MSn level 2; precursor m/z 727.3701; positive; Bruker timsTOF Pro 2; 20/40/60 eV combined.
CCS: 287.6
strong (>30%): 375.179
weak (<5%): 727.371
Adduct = [2M+Na]+
Formula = C20H24N4O2
Precursor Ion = C40H48N8NaO4+
